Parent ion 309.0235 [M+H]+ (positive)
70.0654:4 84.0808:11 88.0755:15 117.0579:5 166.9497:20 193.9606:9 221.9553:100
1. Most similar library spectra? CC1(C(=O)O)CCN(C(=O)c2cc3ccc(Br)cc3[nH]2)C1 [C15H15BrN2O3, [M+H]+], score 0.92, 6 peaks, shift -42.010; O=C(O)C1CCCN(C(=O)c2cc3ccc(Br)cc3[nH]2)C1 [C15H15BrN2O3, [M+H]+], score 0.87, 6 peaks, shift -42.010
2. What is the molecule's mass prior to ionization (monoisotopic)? 308.0160
3. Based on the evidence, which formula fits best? C13H13BrN2O2
4. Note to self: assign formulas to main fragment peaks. 221.9553 C9H5BrNO+; 193.9606 C8H5BrN+; 117.0579 C8H7N+; 88.0755 C4H10NO+; 70.0654 C4H8N+
5. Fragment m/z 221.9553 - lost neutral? C4H9NO
6. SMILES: c1(C(=O)N2CC(C)(O)C2)cc2c(Br)cccc2[nH]1
7. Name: 1-(4-bromo-1H-indole-2-carbonyl)-3-methylazetidin-3-ol
8. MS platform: Bruker timsTOF Pro 2
9. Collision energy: 40 eV
10. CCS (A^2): 164.2
